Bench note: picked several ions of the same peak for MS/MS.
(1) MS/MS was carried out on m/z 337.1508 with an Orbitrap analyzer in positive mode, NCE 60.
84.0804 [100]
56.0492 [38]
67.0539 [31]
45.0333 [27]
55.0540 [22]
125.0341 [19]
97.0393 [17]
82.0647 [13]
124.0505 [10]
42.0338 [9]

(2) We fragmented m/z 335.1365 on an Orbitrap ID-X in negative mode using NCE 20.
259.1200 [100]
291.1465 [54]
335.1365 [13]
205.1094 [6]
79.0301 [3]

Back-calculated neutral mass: 336.1435 from 337.1508 as [M+H]+; 336.1438 from 335.1365 as [M-H]-.
{"formula": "C15H20N4O5", "fragments": "from the [M-H]- precursor, 291.1465 C14H19N4O3-; 259.1200 C13H15N4O2-; 205.1094 C10H13N4O-; 79.0301 C4H3N2-", "smiles": "COCCC(=O)N1CCC(NC(=O)c2cnc(C(=O)O)cn2)CC1"}
